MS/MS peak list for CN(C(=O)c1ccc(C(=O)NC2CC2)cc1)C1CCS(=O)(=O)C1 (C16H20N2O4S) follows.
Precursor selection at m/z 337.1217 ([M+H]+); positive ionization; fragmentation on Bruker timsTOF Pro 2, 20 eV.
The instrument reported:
# peak_mz	Relative
123.092	12.6
188.071	25.5
280.064	100.0
337.123	2.5
